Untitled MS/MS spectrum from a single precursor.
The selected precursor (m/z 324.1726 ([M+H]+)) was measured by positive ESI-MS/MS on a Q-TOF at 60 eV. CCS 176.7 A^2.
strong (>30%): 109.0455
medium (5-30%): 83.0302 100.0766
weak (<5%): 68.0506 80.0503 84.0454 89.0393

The [M+H]+ assignment implies a neutral mass of 324.1726 - 1.0073 = 323.1653 Da.
29 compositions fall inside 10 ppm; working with C16H22FN3O3 (+2.5 ppm; RDBE 7).
What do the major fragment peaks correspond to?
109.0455 C7H6F+, loss of C9H17N3O3; fluorobenzyl
100.0766 C5H10NO+, loss of C11H13FN2O2
For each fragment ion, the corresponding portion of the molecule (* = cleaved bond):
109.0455 *Cc1ccc(F)cc1
100.0766 *C1CC(OC)CN1*
Formula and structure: C16H22FN3O3; CN(Cc1ccc(F)cc1)C(=O)CN1CC(OC)CC1C(N)=O
